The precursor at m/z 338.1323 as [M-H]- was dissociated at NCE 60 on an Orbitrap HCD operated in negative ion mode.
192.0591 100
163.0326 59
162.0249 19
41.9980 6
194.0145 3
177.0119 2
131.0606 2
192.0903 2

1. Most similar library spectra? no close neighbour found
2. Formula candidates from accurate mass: C21H22ClNO (+1.7 ppm), C12H23F5NO2P (+2.7 ppm), C19H21N3OS (-2.8 ppm), C9H16F3N9O2 (+4.9 ppm); 27 CHNOPSFCl formulas within 5 ppm
3. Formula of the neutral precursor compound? C19H21N3OS
4. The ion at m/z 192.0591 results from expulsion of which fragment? C10H10O
5. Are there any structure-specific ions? 41.9980 = cyanate
6. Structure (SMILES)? CCC(C(=O)NCCc1ncc(-c2cccs2)[nH]1)c1ccccc1
